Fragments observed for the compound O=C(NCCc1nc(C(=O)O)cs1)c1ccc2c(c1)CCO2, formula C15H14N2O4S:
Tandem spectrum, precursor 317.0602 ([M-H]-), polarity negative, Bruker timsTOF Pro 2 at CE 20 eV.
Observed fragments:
M/Z        I          ion
--------------------------------
162.0558   5          C9H8NO2-
186.0560   32
232.0443   5
239.0827   2
273.0710   100        C14H13N2O2S-
317.0617   7          C15H13N2O4S-
Collision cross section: 174.3
